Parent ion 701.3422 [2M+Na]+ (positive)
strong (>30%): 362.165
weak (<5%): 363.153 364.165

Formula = C17H23F2N3O2
Precursor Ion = C34H46F4N6NaO4+
Instrument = Bruker timsTOF Pro 2
Collision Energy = 60 eV
Ccs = 247.7
